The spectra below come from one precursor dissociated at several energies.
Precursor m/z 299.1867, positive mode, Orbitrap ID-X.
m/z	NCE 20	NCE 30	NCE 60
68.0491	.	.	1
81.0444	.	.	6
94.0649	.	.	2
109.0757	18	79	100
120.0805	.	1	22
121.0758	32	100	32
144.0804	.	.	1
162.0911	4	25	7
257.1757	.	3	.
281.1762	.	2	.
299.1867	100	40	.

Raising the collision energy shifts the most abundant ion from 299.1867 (C17H23N4O+) to 109.0757 (C6H9N2+).
adduct: [M+H]+
formula: C17H22N4O
smiles: CC(=O)Nc1cccc(C(C)NCc2cnc3n2CCC3)c1
